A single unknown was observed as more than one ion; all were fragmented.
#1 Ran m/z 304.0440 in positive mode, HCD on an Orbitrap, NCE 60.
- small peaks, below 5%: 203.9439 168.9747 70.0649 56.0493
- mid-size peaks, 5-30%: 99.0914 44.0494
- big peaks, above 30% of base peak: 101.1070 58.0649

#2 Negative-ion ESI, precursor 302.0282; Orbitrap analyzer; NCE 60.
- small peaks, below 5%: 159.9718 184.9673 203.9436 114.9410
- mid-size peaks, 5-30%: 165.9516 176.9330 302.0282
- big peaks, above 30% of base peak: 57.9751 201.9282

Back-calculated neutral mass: 303.0367 from 304.0440 as [M+H]+, 303.0355 from 302.0282 as [M-H]-.
Q: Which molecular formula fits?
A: C12H15Cl2N3S
Q: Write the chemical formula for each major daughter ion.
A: from the [M-H]- precursor, 201.9282 C7H2Cl2NS-, 165.9516 C7HClNS-, 159.9718 C6H4Cl2N-, 57.9751 CNS-
Q: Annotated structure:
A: CN1CCN(C(=S)Nc2ccc(Cl)c(Cl)c2)CC1
